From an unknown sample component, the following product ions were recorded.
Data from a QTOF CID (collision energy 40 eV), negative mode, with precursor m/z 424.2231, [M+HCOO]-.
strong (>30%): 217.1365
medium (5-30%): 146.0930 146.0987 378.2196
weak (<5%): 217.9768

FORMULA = C23H29N3O2
SMILES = CCNC(=O)c1ccc(CNC(=O)CCN2c3ccccc3CCC2C)cc1
